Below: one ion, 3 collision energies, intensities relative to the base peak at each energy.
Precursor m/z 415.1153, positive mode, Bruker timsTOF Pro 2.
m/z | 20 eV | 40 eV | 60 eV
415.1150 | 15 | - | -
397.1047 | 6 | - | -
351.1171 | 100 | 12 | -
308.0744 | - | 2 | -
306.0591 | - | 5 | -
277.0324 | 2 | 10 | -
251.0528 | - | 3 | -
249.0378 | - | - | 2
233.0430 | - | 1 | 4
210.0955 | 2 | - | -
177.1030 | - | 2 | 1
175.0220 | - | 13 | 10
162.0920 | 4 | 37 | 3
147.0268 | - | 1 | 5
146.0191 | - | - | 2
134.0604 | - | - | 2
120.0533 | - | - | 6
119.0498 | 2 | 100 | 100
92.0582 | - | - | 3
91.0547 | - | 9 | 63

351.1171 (C20H19N2O2S+) is most intense at low collision energy but is overtaken by 119.0498 (C8H7O+) at high collision energy.
What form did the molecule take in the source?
[M+H]+
What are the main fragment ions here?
351.1171 C20H19N2O2S+; 175.0220 C10H7OS+; 162.0920 C10H12NO+; 119.0498 C8H7O+; 91.0547 C7H7+
Formula:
C21H22N2O3S2
Output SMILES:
CCNC(=O)c1cccc(CNC(=O)c2sc3ccccc3c2CS(C)=O)c1
